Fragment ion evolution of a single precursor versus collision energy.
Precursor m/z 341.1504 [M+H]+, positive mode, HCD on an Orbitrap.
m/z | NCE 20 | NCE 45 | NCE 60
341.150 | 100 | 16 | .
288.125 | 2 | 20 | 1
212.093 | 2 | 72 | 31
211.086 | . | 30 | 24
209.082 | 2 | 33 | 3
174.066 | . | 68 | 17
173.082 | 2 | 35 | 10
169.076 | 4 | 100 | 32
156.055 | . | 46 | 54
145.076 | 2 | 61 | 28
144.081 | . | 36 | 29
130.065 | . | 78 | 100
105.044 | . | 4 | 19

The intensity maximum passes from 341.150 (C20H17N6+) at low energy to 130.065 (C9H8N+) at high energy.
{"formula": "C20H16N6", "smiles": "c1ccc(-c2ccnc3nc(CCc4c[nH]c5ccccc45)nn23)nc1"}
